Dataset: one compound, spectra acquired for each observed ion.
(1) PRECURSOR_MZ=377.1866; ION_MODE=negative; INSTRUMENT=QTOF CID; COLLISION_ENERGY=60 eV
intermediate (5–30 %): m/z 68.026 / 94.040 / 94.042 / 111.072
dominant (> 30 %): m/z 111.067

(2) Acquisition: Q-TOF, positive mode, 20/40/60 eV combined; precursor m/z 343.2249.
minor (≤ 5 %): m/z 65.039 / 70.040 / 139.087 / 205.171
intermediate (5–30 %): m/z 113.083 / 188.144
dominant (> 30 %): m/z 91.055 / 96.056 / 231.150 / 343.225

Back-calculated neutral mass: 342.2172 from 377.1866 as [M+Cl]-; 342.2176 from 343.2249 as [M+H]+.
formula: C18H26N6O
fragments: from the [M+Cl]- precursor, 111.067 C4H7N4-; 94.040 C4H4N3-; 68.026 C2H2N3-
smiles: CC(NC(=O)NCC1CCN(Cc2ccccc2)CC1)c1nc[nH]n1
